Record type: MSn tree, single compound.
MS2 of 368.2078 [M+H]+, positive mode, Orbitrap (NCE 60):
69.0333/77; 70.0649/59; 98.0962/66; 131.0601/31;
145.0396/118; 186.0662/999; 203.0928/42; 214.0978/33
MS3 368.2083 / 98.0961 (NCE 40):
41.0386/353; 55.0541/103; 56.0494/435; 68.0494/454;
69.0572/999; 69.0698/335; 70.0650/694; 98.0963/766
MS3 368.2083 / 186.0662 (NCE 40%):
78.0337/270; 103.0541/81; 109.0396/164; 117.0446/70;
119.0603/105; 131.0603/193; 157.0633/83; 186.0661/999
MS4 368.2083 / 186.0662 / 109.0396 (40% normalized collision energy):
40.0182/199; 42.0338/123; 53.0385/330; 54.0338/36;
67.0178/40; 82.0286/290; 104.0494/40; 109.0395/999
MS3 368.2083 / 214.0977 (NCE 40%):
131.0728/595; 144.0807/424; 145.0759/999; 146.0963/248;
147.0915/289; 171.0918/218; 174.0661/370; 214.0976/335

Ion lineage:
C20H26N5O2+, minus C14H14N4O2 gives C6H12N+
C20H26N5O2+, minus C10H18N2O gives C10H8N3O+, minus C5H3N gives C5H5N2O+
C20H26N5O2+, minus C8H14N2O gives C12H12N3O+
Write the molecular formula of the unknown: C20H25N5O2. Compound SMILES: c1cnccc1-n1ncc(C(=O)NC2CCN(C(=O)C3CC3)CC2C)c1C.
